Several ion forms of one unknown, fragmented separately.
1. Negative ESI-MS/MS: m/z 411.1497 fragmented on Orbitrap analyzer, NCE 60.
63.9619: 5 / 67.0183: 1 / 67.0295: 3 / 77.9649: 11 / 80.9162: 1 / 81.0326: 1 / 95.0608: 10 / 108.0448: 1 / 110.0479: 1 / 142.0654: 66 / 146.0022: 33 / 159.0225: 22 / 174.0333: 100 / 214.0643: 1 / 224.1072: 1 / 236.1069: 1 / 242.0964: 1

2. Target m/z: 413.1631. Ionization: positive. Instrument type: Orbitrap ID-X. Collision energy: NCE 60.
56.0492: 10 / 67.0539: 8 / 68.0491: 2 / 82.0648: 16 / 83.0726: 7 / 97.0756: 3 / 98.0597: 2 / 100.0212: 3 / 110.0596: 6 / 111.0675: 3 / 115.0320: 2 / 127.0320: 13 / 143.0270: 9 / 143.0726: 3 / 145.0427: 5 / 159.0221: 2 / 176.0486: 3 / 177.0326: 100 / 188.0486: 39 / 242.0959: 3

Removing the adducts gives 412.1570 from 411.1497 as [M-H]-, 412.1558 from 413.1631 as [M+H]+.
1. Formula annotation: C21H24N4O3S
2. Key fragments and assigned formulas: from the [M-H]- precursor, 95.0608 C5H7N2-, 77.9649 NO2S-, 63.9619 O2S-
3. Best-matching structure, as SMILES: CCn1cnc(S(=O)(=O)N2CCC(C(=O)Nc3cccc4ccccc34)CC2)c1
4. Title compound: 1-[(1-ETHYL-1H-IMIDAZOL-4-YL)SULFONYL]-N-(NAPHTHALEN-1-YL)PIPERIDINE-4-CARBOXAMIDE
